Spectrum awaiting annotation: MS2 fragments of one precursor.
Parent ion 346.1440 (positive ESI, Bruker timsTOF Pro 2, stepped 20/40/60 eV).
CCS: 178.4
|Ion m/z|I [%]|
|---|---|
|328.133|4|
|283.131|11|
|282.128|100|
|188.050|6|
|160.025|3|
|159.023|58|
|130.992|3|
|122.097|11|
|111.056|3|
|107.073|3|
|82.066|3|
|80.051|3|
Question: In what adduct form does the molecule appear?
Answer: [M+H]+
Question: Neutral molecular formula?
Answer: C14H23N3O5S
Question: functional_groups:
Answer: carboxylic acid; alcohol; sulfonamide; piperidine; pyrazole
Question: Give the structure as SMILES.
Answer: C(C)(C)(C(=O)O)C1(O)CCN(S(=O)(=O)c2cnn(CC)c2)CC1
Question: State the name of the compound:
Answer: 2-{1-[(1-ethyl-1H-pyrazol-4-yl)sulfonyl]-4-hydroxypiperidin-4-yl}-2-methylpropanoic acid
